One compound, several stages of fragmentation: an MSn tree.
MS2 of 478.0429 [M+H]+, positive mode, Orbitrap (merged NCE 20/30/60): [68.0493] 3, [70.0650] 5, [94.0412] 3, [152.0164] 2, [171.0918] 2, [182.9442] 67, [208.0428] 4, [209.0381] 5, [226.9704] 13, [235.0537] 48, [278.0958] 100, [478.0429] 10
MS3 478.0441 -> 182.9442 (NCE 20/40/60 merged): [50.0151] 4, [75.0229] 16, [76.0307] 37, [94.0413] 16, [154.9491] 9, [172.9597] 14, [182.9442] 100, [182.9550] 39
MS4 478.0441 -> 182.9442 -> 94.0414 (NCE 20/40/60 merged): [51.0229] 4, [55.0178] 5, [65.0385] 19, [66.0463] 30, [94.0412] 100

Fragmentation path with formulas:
C20H21BrN3O4S+ -(C13H17N3O3S)-> C7H4BrO+
From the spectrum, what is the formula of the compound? C20H20BrN3O4S. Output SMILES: O=C(OCCN1CCN(C2=NS(=O)(=O)c3ccccc32)CC1)c1ccccc1Br.
